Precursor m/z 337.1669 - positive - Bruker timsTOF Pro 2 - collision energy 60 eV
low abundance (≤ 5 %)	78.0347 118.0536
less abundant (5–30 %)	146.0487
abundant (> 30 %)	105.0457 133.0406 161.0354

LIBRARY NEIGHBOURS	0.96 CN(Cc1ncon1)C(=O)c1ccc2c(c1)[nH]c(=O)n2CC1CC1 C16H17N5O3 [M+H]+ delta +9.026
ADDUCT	[M+H]+
CANDIDATE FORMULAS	C13H26Cl2N6 (+0.1 ppm), C11H22ClFN8O (+2.1 ppm), C9H21FN10OS (-2.5 ppm), C19H20N4O2 (+3.0 ppm), C9H24N10S2 (-9.1 ppm); 41 CHNOPSFCl formulas within 10 ppm
FORMULA	C19H20N4O2
PRECURSOR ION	C19H21N4O2+
FRAGMENTS	161.0354 C8H5N2O2+, 146.0487 C8H6N2O+, 133.0406 C7H5N2O+, 105.0457 C6H5N2+
SMILES	c1cc(C)nc(CNC(=O)c2ccc3c(c2)[nH]c(=O)n3CC2CC2)c1
